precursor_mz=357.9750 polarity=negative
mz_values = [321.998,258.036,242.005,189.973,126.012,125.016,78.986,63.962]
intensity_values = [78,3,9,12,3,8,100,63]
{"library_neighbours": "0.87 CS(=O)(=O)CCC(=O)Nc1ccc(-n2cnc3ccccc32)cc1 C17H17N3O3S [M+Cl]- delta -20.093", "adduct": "[M+Cl]-", "formula": "C11H14ClNO4S2", "fragments": "321.998 C11H13ClNO4S2-, 258.036 C11H13ClNO2S-, 242.005 C10H9ClNO2S-, 189.973 C6H5ClNO2S-, 78.986 CH3O2S-, 63.962 O2S-", "smiles": "CC1(NS(=O)(=O)c2ccc(Cl)cc2)CCS(=O)(=O)C1", "instrument": "Orbitrap ID-X, MSn scans merged into one pseudo-MS2", "collision_energy": "stepped or merged NCE 15/20/40/60"}
